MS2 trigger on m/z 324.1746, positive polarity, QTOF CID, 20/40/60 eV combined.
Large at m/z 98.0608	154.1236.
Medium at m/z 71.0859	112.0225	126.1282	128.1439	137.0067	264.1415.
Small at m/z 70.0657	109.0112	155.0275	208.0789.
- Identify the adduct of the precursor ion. [M+H]+
- Best-fit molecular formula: C16H25N3O2S
- Proposed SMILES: CC(C)CCN(C(=O)CC(NC(N)=O)c1cccs1)C1CC1
- Give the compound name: 3-(carbamoylamino)-N-cyclopropyl-N-(3-methylbutyl)-3-(thiophen-2-yl)propanamide
